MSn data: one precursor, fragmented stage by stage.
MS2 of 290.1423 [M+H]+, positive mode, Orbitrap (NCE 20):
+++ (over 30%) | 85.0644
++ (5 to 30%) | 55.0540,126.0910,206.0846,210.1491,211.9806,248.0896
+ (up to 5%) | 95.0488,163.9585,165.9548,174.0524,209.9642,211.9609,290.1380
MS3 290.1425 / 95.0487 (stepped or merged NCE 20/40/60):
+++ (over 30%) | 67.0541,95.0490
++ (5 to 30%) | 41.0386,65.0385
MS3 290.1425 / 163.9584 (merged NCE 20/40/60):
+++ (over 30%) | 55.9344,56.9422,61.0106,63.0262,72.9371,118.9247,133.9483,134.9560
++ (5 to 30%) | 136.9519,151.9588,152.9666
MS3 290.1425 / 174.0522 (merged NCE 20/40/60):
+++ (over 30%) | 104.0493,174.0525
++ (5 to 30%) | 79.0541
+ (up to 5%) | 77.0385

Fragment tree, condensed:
C13H24NO4S+, minus C7H17NO3S gives C6H7O+
Question: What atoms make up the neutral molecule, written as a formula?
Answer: C13H23NO4S
Question: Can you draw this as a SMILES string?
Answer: COC1CC(N(C)C(=O)C2(S(C)(=O)=O)CCCC2)C1
